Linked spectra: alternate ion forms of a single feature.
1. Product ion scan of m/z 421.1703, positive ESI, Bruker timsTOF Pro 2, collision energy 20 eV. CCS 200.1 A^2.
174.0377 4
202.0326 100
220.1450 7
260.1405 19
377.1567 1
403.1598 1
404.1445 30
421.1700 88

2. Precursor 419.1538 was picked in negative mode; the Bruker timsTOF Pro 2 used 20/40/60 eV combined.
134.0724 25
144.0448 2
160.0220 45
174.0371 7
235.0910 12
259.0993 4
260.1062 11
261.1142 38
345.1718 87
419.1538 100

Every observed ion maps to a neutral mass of 420.1630 from 421.1703 as [M+H]+; 420.1611 from 419.1538 as [M-H]-.
Q: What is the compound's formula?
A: C23H24N4O2S
Q: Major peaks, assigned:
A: from the [M+H]+ precursor, 404.1445 C23H22N3O2S+; 260.1405 C14H18N3O2+; 220.1450 C12H18N3O+; 202.0326 C11H8NOS+; 174.0377 C10H8NS+
Q: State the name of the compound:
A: N-{3-cyano-4,5-dimethyl-1-[(oxolan-2-yl)methyl]-1H-pyrrol-2-yl}-2-(quinolin-2-ylsulfanyl)acetamide
Q: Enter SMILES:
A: C(=O)(CSc1ccc2ccccc2n1)Nc1c(C#N)c(C)c(C)n1CC1CCCO1
